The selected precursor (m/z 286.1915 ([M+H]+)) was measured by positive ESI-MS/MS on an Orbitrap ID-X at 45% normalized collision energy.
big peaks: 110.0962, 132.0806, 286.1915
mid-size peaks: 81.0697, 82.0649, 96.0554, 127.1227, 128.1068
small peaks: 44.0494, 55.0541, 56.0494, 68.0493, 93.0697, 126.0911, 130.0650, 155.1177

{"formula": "C17H23N3O", "smiles": "C1CN2CCC1C(NC(=O)C1CCNc3ccccc31)C2", "name": "N-{1-azabicyclo[2.2.2]octan-3-yl}-1,2,3,4-tetrahydroquinoline-4-carboxamide"}
